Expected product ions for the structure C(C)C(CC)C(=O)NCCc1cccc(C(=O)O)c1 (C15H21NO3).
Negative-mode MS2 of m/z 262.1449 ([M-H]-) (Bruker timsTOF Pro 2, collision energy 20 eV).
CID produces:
DOMINANT, 30-100%: 114.0919 [C6H12NO-] / 218.1550 [C14H20NO-] / 262.1446 [C15H20NO3-]
INTERMEDIATE, 5-30%: 86.0603 [C4H8NO-] / 91.0545 [C7H7-]
MINOR, 0-5%: 202.1251 [C13H16NO-]
CCS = 170.2
